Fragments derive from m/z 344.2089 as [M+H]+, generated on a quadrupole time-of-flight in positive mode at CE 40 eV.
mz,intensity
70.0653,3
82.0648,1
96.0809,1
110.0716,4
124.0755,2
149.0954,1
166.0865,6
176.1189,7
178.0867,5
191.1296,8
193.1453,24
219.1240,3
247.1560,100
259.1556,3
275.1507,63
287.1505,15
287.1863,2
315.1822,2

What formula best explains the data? C18H25N5O2. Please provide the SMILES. C1CC1N1CC(C(=O)N2CCC(c3nnc4n3CCC4)CC2)CC1=O.
